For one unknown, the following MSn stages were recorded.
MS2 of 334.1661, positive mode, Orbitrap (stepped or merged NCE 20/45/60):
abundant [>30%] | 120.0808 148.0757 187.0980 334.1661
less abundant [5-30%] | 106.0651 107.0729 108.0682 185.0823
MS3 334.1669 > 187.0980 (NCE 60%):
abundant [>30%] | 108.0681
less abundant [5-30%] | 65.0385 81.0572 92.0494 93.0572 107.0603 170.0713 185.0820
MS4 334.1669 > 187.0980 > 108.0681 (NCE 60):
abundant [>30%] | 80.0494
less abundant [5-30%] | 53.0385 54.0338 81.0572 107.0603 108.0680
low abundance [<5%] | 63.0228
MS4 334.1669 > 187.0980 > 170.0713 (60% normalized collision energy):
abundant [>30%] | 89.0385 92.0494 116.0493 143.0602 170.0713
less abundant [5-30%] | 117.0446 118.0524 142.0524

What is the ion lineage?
C19H20N5O+ -(C9H9NO)-> C10H11N4+ -(C4H3N2)-> C6H8N2+
C19H20N5O+ -(C9H9NO)-> C10H11N4+ -(H3N)-> C10H8N3+
{"adduct": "[M+H]+", "formula": "C19H19N5O", "smiles": "Cc1cncc(CCC(=O)Nc2ccc(Nc3ncccn3)cc2)c1"}
